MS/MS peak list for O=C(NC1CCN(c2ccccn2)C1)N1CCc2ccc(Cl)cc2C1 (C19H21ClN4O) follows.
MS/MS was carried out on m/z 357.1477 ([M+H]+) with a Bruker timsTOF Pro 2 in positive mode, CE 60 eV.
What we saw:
# Medium (5 to 30%)
105.0450 [C6H5N2+], 107.0607 [C6H7N2+], 115.0546 [C9H7+], 116.0622 [C9H8+], 118.0656 [C8H8N+], 119.0616, 130.0654 [C9H8N+], 140.0499 [C10H6N+], 151.0317 [C9H8Cl+], 172.0873 [C10H10N3+], 194.0368 [C10H9ClNO+]
# Large (over 30%)
78.0340 [C5H4N+], 131.0631, 132.0680 [C8H8N2+], 141.0576 [C10H7N+], 145.0767 [C9H9N2+], 147.0924 [C9H11N2+], 159.0686, 176.0267 [C10H7ClN+], 190.0982 [C10H12N3O+]
